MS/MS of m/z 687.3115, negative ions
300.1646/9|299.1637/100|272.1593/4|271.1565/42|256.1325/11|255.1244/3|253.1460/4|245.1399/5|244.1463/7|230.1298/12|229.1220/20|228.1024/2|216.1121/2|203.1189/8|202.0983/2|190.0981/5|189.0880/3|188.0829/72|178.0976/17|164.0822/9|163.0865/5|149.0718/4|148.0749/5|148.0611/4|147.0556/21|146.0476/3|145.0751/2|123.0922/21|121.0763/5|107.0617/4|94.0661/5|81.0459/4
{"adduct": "[2M-H]-", "formula": "C16H20N6O3", "precursor_ion": "C32H39N12O6-", "groups": "carboxylic acid; amide; piperidine; pyrazole", "smiles": "Cn1cc(C2CC2C(=O)N2CCCC(n3cc(C(=O)O)nn3)C2)cn1", "name": "1-{1-[2-(1-methyl-1H-pyrazol-4-yl)cyclopropanecarbonyl]piperidin-3-yl}-1H-1,2,3-triazole-4-carboxylic acid", "instrument": "Bruker timsTOF Pro 2", "collision_energy": "60 eV", "ccs": "254.8"}
